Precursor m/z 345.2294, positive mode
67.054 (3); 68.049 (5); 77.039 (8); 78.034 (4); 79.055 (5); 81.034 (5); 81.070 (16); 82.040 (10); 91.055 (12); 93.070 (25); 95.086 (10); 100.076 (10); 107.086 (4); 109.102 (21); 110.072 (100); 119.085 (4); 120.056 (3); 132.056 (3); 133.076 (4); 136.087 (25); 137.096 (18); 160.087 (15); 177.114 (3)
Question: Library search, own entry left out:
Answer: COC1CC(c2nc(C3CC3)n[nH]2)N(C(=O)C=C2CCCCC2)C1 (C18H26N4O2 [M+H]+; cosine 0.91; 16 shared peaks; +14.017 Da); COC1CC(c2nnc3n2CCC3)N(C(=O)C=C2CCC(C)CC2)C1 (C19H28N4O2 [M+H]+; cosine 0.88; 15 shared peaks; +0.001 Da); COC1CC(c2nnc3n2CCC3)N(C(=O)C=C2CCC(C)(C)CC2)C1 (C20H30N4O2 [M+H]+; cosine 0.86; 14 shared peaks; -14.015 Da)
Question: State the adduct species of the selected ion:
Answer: [M+H]+
Question: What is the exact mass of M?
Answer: 344.2212
Question: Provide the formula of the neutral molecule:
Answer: C19H28N4O2
Question: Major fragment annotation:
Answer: 160.087 C9H10N3+, 137.096 C9H13O+, 136.087 C7H10N3+, 110.072 C5H8N3+, 109.102 C8H13+, 93.070 C7H9+, 91.055 C7H7+, 81.070 C6H9+
Question: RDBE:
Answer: 8
Question: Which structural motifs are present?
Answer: amide, methoxy, pyrrolidine
Question: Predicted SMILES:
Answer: [nH]1nc(C2CC2)nc1C1CC(OC)CN1C(=O)C=C1CCC(C)CC1
Question: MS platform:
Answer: Bruker timsTOF Pro 2
Question: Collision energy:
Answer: 60 eV
Question: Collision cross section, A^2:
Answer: 190.3
